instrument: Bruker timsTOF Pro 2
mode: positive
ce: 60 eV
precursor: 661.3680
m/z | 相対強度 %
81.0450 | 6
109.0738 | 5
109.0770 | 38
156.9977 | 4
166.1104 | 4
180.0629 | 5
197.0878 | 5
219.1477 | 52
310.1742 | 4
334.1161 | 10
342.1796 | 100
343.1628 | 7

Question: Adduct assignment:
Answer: [2M+Na]+
Question: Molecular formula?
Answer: C17H25N3O3
Question: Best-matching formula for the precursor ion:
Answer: C34H50N6NaO6+
Question: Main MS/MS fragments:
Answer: 342.1796 C17H25N3NaO3+, 219.1477 C11H20N2NaO+, 109.0770 C6H9N2+
Question: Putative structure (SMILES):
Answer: C1CCCN1C(=O)CC1CCN(C(=O)NCc2ccoc2)CC1
